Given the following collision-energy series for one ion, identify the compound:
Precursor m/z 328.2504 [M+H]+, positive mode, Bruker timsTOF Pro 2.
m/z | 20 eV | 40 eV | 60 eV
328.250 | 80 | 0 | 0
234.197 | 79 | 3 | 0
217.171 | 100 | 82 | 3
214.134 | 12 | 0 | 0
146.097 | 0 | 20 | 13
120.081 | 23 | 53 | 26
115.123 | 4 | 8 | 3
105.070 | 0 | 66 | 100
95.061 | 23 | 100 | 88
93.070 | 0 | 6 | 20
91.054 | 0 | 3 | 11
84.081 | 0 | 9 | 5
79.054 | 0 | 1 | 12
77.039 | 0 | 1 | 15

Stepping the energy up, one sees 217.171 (C14H21N2+) lose its lead to 105.070 (C8H9+).
- Formula: C19H29N5
- Resolved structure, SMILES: CCN1CCN(Cc2ccccc2CNCc2c[nH]nc2C)CC1
